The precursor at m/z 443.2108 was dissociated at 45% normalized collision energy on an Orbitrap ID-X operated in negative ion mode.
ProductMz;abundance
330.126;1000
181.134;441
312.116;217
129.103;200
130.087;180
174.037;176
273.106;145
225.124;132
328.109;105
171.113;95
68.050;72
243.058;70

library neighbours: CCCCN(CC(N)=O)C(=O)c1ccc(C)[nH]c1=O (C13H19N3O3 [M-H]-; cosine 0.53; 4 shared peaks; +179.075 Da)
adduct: [M-H]-
candidate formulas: C22H37Cl2F3O (+1.6 ppm), C23H37FO3S2 (+2.8 ppm), C11H29F5N10OS (+3.2 ppm), C23H32N4O3S (-3.2 ppm), C19H33F4N2O3P (+3.6 ppm); 68 CHNOPSFCl formulas within 5 ppm
formula: C23H32N4O3S
fragments: 181.134 C10H17N2O-; 130.087 C6H12NO2-; 129.103 C6H13N2O-
name: E3 ligase Ligand 1A
smiles: Cc1ncsc1-c1ccc(C(C)NC(=O)C2CC(O)CN2C(=O)C(N)C(C)(C)C)cc1
